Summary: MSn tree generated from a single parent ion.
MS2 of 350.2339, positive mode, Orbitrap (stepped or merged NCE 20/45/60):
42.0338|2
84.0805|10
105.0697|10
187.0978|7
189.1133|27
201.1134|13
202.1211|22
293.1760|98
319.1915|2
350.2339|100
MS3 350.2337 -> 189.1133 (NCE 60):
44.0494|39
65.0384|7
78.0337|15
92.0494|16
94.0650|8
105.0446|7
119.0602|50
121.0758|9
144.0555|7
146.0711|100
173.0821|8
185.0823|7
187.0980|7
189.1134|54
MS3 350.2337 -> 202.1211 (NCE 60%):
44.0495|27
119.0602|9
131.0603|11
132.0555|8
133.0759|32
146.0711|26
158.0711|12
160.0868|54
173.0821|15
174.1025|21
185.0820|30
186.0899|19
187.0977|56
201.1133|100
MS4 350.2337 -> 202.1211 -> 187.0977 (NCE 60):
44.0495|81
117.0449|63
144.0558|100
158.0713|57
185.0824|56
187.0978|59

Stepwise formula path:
C21H28N5+ -(C11H15N)-> C10H13N4+
C21H28N5+ -(C10H14N)-> C11H14N4+ -(CH3)-> C10H11N4+
1. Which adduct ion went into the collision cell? [M+H]+
2. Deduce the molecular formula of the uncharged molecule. C21H27N5
3. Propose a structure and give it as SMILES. C(Cn1c(C)c(C)c2c(N3CCN(C)CC3)ncnc21)c1ccccc1
